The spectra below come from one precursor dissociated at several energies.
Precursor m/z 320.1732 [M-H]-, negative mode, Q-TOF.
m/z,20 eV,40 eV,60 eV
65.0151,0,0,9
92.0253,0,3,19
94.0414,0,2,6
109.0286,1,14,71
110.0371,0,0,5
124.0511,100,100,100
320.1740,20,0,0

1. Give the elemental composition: C15H23N5O3
2. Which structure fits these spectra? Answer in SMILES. COc1nccc(NC(=O)NCC2(C(=O)N(C)C)CCCC2)n1
